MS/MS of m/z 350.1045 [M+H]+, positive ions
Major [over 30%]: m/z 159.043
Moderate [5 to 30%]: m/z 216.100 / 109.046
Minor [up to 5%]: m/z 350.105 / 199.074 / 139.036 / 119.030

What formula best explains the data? C15H18F3NO3S
Resolved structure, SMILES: CC(C(=O)N(Cc1ccc(C(F)(F)F)cc1)C1CC1)S(C)(=O)=O
Which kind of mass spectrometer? Bruker timsTOF Pro 2
CE: 20/40/60 eV combined
Collision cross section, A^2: 176.0
